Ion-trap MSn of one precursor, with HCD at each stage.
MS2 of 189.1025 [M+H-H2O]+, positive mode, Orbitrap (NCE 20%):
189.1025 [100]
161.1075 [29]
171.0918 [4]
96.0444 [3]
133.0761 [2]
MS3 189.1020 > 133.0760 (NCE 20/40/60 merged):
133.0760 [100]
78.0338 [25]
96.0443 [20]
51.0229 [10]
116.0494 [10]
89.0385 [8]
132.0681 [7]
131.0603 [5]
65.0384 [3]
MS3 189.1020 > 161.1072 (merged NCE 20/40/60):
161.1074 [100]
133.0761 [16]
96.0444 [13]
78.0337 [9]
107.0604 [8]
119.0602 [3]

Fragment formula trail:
C11H13N2O+ -(C3H4O)-> C8H9N2+
C11H13N2O+ -(CO)-> C10H13N2+
Best-fit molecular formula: C11H14N2O2. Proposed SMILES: O=C(O)C1CCCN(c2ccccn2)C1.
